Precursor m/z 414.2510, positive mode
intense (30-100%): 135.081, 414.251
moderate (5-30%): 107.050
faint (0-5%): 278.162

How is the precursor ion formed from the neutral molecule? [M+H]+
Neutral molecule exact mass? 413.2427
Formula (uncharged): C22H31N5O3
Key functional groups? amide; tertiary amine; benzene ring; piperazine
What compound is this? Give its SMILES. CCOc1ccc(CN2CCN(C(=O)Cn3nc4n(c3=O)CCCCC4)CC2)cc1
MS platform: Bruker timsTOF Pro 2
Energy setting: 20 eV
CCS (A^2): 202.1
